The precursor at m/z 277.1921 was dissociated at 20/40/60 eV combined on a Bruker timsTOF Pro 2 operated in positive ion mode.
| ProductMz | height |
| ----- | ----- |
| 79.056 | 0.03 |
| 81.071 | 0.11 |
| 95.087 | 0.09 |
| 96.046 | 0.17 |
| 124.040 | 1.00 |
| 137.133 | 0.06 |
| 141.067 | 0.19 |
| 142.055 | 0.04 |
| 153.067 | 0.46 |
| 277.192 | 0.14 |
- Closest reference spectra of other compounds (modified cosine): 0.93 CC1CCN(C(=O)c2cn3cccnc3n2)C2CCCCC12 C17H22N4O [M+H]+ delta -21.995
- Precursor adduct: [M+H]+
- Suggest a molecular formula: C16H24N2O2
- Which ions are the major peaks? 153.067 C7H9N2O2+; 141.067 C6H9N2O2+; 124.040 C6H6NO2+
- 2D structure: CCc1nc(C(=O)N2CC3(CCCC3)C2C(C)C)co1
- So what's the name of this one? 2-(2-ethyl-1,3-oxazole-4-carbonyl)-1-(propan-2-yl)-2-azaspiro[3.4]octane
